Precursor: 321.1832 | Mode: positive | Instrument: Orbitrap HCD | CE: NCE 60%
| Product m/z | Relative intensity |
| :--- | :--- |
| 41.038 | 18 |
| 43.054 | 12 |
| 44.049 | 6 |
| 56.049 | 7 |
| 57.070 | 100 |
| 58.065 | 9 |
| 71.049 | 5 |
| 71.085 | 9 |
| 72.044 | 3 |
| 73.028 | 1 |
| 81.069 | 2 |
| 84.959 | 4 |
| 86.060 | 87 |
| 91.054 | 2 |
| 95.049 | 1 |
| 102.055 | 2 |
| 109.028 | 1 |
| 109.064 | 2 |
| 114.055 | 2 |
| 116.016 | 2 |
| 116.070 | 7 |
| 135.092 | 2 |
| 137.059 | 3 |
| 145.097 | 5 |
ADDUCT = [M+H]+
CANDIDATE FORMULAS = C15H29FN2S2 (+1.0 ppm), C14H28N2O4S (-3.3 ppm), C14H25FN2O5 (+3.7 ppm), C12H22F2N6O2 (-4.1 ppm); 14 CHNOPSFCl formulas within 5 ppm
FORMULA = C14H28N2O4S
DIAGNOSTIC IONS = 57.070 = butyl cation
GROUPS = amide; sulfonamide; morpholine
SMILES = CNC(=O)C1CN(S(=O)(=O)CC(C(C)C)C(C)C)CCO1
